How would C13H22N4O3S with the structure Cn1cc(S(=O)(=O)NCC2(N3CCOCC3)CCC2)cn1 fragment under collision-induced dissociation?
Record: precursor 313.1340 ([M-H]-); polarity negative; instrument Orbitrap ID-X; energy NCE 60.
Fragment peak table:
(63.962; 14)
(64.970; 12)
(81.045; 100)
(124.056; 14)
(145.007; 32)
